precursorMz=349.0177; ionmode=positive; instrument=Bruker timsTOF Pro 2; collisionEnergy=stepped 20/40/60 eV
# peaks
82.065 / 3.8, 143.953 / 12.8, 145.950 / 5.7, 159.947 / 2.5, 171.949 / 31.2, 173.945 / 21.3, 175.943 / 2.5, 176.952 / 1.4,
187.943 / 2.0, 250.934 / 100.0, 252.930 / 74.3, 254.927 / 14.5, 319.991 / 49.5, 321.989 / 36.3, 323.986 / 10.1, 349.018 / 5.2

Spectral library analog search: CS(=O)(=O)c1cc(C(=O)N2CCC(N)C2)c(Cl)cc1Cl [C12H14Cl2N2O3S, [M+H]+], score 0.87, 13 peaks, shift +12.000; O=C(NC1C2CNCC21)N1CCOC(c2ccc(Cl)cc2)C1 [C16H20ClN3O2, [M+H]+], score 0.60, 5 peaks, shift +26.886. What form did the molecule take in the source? [M+H]+. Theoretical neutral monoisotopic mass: 348.0102. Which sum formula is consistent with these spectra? C13H14Cl2N2O3S. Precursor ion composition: C13H15Cl2N2O3S+. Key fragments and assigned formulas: 319.991 C12H12Cl2NO3S+; 250.934 C8H5Cl2O3S+; 82.065 C5H8N+. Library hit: N-[(1R,5S,6R)-3-azabicyclo[3.1.0]hexan-6-yl]-2,4-dichloro-5-methanesulfonylbenzamide. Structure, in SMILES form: C1NCC2C1C2NC(=O)c1cc(S(C)(=O)=O)c(Cl)cc1Cl.
